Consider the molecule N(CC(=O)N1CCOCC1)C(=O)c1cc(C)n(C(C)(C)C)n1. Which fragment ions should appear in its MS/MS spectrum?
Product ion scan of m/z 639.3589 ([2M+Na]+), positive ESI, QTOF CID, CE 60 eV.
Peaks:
mz,intensity
216.1107,53
244.1077,25
275.1128,215
331.1744,999
CCS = 268.2
